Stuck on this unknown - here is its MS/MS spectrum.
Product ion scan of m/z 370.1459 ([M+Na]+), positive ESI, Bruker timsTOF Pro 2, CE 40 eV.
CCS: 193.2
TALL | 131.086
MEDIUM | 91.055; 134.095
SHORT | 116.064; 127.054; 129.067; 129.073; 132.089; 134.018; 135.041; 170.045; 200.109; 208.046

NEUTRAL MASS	347.1555
PRECURSOR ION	C19H25NNaO3S+
FRAGMENTS	200.109 C10H18NOS+; 134.095 C7H13NNa+; 131.086 C10H11+; 91.055 C7H7+
DIAGNOSTIC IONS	91.055 = benzyl/tropylium
FORMULA	C19H25NO3S
RDBE	8
GROUPS	amide; sulfone; benzene ring
SMILES	O=C(CS(=O)(=O)C1CCCc2ccccc21)NC(C1CC1)C1CC1
